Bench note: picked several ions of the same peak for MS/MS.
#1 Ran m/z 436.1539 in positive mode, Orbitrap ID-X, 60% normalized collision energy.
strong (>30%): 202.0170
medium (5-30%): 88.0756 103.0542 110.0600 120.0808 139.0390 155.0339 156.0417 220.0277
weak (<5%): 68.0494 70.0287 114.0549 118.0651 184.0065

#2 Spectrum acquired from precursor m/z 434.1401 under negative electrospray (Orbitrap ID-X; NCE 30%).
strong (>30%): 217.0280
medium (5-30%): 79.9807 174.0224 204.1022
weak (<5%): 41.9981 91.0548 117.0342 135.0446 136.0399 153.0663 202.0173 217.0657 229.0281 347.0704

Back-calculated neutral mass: 435.1466 from 436.1539 as [M+H]+; 435.1474 from 434.1401 as [M-H]-.
Question: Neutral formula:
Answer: C20H25N3O6S
Question: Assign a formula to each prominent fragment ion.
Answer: from the [M-H]- precursor, 217.0280 C7H9N2O4S-, 204.1022 C12H14NO2-, 174.0224 C6H8NO3S-, 79.9807 H2NO2S-, 41.9981 CNO-
Question: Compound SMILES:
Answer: Cc1oc(C)c(S(N)(=O)=O)c1C(=O)NCC(C(=O)N1CCOCC1)c1ccccc1
